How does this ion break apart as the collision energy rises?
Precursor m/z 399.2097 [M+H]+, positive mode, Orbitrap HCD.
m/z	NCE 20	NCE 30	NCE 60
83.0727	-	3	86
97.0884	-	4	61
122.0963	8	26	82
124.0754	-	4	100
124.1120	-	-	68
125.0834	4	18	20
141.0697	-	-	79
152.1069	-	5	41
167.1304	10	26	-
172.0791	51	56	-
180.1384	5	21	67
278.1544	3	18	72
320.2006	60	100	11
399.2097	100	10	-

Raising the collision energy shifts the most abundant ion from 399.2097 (C23H31N2O2S+) to 124.0754 (C7H10NO+).
{"formula": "C23H30N2O2S", "smiles": "C(CC(=O)N1CCCC12CCCS(=O)(=NC)C2)Cc1ccc2ccccc2c1"}
